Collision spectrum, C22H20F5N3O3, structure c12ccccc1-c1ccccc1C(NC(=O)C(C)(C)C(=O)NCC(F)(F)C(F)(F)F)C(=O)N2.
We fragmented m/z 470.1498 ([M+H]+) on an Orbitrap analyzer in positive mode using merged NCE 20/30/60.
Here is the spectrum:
mass = 180.0807 height = 1000
mass = 190.0649 height = 190
mass = 207.0918 height = 56
mass = 208.0758 height = 98
mass = 218.0600 height = 64
mass = 225.1025 height = 119
mass = 251.0816 height = 90
mass = 321.1235 height = 68
